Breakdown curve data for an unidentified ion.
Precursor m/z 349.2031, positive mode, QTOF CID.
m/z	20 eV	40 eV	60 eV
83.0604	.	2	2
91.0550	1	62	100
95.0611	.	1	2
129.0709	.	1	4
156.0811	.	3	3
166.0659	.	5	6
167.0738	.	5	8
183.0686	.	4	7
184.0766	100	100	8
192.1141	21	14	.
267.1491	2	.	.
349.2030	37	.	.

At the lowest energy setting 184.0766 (C12H10NO+) is the base peak; at the highest, 91.0550 (C7H7+) is.
Which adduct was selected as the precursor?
[M+H]+
Interpreted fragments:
192.1141 C10H14N3O+, 184.0766 C12H10NO+, 91.0550 C7H7+
Proposed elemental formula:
C21H24N4O
Give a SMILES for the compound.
Cc1cnn(C2CCCN(C(=O)c3cccn3Cc3ccccc3)C2)c1
